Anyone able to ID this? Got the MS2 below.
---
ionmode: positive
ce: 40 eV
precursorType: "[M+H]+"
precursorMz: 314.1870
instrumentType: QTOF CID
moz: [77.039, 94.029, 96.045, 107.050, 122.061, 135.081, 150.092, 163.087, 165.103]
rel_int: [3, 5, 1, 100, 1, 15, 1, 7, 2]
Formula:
C18H23N3O2
Resolved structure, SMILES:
CCOc1ccc(CNC(=O)c2cnc(C(C)C)nc2C)cc1
What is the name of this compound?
N-[(4-ethoxyphenyl)methyl]-4-methyl-2-(propan-2-yl)pyrimidine-5-carboxamide
